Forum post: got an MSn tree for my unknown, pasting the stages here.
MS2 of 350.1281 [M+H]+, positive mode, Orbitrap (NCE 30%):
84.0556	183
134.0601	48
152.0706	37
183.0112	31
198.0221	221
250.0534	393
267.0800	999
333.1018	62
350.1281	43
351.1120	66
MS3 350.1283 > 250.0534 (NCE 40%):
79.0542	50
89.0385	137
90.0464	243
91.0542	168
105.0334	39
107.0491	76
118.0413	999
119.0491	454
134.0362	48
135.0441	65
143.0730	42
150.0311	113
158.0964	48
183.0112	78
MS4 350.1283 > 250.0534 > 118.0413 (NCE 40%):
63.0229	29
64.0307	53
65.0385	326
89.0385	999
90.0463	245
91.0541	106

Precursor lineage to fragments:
C15H20N5O3S+ -(C3H8N4)-> C12H12NO3S+ -(C4H6NO2S)-> C8H6O+
FORMULA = C15H19N5O3S
NAME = 2-methyl-5-{[2-(4-methyl-4H-1,2,4-triazol-3-yl)pyrrolidin-1-yl]sulfonyl}benzamide
SMILES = Cc1ccc(S(=O)(=O)N2CCCC2c2nncn2C)cc1C(N)=O
